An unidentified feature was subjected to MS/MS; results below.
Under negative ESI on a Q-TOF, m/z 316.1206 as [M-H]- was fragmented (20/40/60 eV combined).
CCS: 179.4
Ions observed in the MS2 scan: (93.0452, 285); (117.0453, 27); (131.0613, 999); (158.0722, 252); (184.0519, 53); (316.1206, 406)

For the [M-H]- case the neutral comes to 316.1206 + 1.0073 = 317.1279 Da.
With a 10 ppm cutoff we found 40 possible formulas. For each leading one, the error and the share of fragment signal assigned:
C10H17ClFN9 -0.2 ppm, 100%
C18H15N5O +0.7 ppm, 100%
C15H16FN5O2 -2.9 ppm, 100%
C13H15F4N5 +4.8 ppm, 100%
The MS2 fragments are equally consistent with C18H15N5O and with C13H15F4N5; C18H15N5O is the formula (+0.7 ppm, RDBE 14).
Interpreting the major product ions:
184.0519 C10H6N3O-, loss of C8H8N2
158.0722 C9H8N3-, loss of C9H6N2O
131.0613 C8H7N2-, loss of C10H7N3O
93.0452 C5H5N2-, loss of C13H9N3O
Substructures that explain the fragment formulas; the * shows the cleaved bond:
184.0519 *C(=O)c1cnn(-c2ccccn2)c1C
158.0722 *c1cnn(-c2ccccn2)c1C
131.0613 *Nc1cccc(C#N)c1C
Result: N-(3-cyano-2-methylphenyl)-5-methyl-1-(pyridin-2-yl)-1H-pyrazole-4-carboxamide | C18H15N5O | Cc1c(C#N)cccc1NC(=O)c1cnn(-c2ccccn2)c1C
